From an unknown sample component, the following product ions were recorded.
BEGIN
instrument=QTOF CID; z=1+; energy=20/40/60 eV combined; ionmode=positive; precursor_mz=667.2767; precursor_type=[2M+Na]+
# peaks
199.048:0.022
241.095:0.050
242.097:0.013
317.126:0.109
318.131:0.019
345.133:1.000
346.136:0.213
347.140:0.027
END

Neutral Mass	322.1430
Formula	C18H18N4O2
Name	N-[1-(2-methylphenyl)ethyl]-2-(4-oxo-3,4-dihydro-1,2,3-benzotriazin-3-yl)acetamide
Smiles	Cc1ccccc1C(C)NC(=O)Cn1nnc2ccccc2c1=O
